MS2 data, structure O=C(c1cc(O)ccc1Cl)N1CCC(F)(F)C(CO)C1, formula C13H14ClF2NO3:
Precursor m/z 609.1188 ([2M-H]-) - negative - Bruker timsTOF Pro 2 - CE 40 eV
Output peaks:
strong (>30%): 304.0554
medium (5-30%): 254.0386 284.0490
